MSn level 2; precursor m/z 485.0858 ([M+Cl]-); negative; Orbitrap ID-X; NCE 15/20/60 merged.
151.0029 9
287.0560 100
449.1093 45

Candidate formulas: C21H22O11 (+0.4 ppm), C11H19F4N8O5P (+2.6 ppm), C13H25F2N4O7PS (+3.2 ppm), C17H27ClF3O6P (-4.9 ppm); 162 CHNOPSFCl formulas within 5 ppm
Formula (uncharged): C21H22O11
Annotated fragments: 449.1093 C21H21O11-; 287.0560 C15H11O6-
Characteristic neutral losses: ClH (hydrogen chloride) to 449.1093
What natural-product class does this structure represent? Shikimates and Phenylpropanoids; Flavonoids
Assigned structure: O=C1CC(c2ccc(O)c(O)c2)Oc2cc(OC3OC(CO)C(O)C(O)C3O)cc(O)c21
Putative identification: Eriodictyol-7-O-glucoside
Literature-reported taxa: Viscum coloratum, Viscum articulatum and 4 more
